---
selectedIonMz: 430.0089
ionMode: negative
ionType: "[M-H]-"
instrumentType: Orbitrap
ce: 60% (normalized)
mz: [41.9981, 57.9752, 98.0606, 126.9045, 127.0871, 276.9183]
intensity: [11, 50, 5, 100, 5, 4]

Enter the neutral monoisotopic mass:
431.0164
What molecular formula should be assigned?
C15H18IN3O2S
Diagnostic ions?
126.9045 = iodide, 41.9981 = cyanate
Determine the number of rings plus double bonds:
8
Functional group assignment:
amide, lactam, benzene ring, piperazine
Structure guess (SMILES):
C1(=O)NCCN(C(=S)NC(=O)c2ccc(C)c(I)c2)C1CC
Name:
N-(2-ethyl-3-oxopiperazine-1-carbonothioyl)-3-iodo-4-methylbenzamide
